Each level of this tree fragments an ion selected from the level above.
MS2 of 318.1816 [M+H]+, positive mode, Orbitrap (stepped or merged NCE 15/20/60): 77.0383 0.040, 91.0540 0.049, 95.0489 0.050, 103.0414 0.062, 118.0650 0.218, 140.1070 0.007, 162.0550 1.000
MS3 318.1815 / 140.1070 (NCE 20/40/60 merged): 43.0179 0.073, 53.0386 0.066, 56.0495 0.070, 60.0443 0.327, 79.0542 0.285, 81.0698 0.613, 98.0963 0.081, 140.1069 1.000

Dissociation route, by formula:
C17H24N3O3+, minus C9H10N2O2 gives C8H14NO+
FORMULA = C17H23N3O3
SMILES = CC(=O)NC1CCC(NCc2ccc3c(c2)oc(=O)n3C)CC1
